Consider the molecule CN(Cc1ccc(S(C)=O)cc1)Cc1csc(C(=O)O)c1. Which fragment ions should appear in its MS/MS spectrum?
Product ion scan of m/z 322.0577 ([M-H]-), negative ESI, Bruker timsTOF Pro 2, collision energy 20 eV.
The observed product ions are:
-----
97.0115: 7
134.0193: 15
135.0276: 15
163.0467: 100
216.0857: 37
230.0996: 7
260.0569: 52
278.0681: 53
-----
